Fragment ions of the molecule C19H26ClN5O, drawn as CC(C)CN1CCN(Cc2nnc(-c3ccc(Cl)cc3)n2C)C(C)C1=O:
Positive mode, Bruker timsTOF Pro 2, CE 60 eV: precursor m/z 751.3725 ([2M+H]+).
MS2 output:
155.155 58
183.149 100
249.090 10
348.195 14
